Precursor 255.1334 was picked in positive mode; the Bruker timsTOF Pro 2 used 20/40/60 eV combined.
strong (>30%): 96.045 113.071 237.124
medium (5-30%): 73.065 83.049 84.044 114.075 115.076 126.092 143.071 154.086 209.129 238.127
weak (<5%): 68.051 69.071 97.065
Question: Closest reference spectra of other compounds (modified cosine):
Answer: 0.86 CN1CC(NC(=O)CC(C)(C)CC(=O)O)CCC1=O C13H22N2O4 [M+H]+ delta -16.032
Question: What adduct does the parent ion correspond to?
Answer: [M+H]+
Question: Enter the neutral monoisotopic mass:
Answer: 254.1267
Question: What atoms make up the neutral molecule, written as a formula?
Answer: C12H18N2O4
Question: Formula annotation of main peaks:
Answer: 237.124 C12H17N2O3+; 113.071 C5H9N2O+; 96.045 C5H6NO+
Question: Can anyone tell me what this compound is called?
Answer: 3,3-dimethyl-4-{[(4-methyl-1,2-oxazol-3-yl)methyl]carbamoyl}butanoic acid
Question: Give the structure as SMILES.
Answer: Cc1conc1CNC(=O)CC(C)(C)CC(=O)O
